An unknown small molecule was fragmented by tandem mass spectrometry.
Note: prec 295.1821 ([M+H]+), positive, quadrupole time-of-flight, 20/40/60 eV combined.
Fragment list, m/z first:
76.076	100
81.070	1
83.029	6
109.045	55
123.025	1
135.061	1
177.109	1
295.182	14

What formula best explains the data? C16H23FN2O2
Proper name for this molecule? 1-{[1-(4-fluorophenyl)cyclopentyl]methyl}-3-(1-hydroxypropan-2-yl)urea
Identify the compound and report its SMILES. CC(CO)NC(=O)NCC1(c2ccc(F)cc2)CCCC1
